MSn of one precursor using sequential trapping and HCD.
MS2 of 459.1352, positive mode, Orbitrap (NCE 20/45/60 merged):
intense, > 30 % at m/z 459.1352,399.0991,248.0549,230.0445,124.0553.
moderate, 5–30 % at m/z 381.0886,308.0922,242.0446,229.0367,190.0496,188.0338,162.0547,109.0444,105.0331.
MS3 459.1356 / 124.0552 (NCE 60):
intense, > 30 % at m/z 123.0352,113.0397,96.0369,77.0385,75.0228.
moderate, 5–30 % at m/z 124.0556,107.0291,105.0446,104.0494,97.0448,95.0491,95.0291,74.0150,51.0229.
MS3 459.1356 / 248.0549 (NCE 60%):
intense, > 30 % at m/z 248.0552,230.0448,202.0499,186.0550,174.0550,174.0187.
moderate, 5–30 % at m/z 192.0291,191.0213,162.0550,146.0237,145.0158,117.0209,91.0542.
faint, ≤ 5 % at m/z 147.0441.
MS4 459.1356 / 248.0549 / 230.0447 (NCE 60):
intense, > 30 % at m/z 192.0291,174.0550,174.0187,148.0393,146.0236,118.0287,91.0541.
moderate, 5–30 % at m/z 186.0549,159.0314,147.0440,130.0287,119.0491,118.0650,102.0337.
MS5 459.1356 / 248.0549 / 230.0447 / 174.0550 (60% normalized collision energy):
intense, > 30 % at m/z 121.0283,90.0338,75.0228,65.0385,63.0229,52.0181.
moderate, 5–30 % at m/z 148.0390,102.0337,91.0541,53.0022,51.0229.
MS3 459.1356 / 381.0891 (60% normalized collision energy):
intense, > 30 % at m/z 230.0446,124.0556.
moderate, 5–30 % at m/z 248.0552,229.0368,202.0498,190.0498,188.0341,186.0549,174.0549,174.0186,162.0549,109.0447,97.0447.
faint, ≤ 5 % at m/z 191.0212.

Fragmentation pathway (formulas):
C26H20FN2O5+, minus C19H13NO5 gives C7H7FN+
C26H20FN2O5+, minus C6H6 gives C20H14FN2O5+
1. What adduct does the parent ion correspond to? [M+H]+
2. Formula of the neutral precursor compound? C26H19FN2O5
3. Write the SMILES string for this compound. O=C(Cn1cc(C(=O)c2ccccc2)c(=O)c2cc3c(cc21)OCCO3)Nc1ccc(F)cc1
